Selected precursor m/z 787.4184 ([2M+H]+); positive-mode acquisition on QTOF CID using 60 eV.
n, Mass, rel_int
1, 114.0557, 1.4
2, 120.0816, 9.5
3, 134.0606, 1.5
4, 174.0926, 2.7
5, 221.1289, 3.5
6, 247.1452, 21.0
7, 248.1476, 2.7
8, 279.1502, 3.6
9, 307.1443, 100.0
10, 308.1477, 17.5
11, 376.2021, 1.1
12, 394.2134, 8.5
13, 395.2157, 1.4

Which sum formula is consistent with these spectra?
C23H27N3O3
Which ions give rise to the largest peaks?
394.2134 C23H28N3O3+, 307.1443 C19H19N2O2+, 279.1502 C18H19N2O+, 247.1452 C14H19N2O2+, 221.1289 C12H17N2O2+, 120.0816 C8H10N+
What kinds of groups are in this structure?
amide, lactam, aniline nitrogen, benzene ring, morpholine
Q: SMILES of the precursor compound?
Cc1ccc(N2CCC(Nc3cccc(C(=O)N4CCOCC4)c3C)C2=O)cc1
